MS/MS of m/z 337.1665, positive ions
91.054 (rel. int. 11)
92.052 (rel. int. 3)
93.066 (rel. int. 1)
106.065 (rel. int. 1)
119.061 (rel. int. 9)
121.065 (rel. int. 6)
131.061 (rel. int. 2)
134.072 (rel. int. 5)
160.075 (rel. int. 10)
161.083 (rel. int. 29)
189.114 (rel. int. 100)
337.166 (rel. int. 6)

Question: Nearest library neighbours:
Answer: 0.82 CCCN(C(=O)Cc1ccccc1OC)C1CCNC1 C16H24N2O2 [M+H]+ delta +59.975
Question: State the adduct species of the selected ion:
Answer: [M+H]+
Question: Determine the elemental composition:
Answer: C19H20N4O2
Question: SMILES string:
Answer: O(C)c1ccccc1CC(=O)Nc1ccccc1-c1nncn1CC
Question: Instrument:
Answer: Bruker timsTOF Pro 2
Question: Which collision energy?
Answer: stepped 20/40/60 eV
Question: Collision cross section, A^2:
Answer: 175.1
